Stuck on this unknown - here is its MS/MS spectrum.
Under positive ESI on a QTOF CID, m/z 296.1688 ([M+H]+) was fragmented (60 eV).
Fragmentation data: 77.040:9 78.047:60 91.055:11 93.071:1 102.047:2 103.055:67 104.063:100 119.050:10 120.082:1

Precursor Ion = C16H26NO2S+
Formula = C16H25NO2S
Groups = secondary amine; benzene ring
Smiles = CCC(NCc1cccc(CS(C)(=O)=O)c1)C1CCC1
